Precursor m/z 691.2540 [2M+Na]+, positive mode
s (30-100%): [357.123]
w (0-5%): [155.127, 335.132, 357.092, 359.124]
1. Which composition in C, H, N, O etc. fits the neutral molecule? C20H18N2O3
2. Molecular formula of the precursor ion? C40H36N4NaO6+
3. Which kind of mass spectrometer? Bruker timsTOF Pro 2
4. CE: 20 eV
5. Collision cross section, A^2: 287.4
